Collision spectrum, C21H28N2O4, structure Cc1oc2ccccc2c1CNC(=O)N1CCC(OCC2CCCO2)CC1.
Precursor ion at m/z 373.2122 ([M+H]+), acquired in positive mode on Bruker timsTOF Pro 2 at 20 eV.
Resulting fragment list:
strong (>30%): 145.066 [C10H9O+] 212.129 [C11H18NO3+] 229.155 [C11H21N2O3+]
medium (5-30%): 85.065 [C5H9O+] 110.061 [C6H8NO+] 128.071 [C6H10NO2+] 139.088 [C7H11N2O+] 241.155 [C12H21N2O3+]
weak (<5%): 127.088 [C6H11N2O+] 168.139 [C10H18NO+]
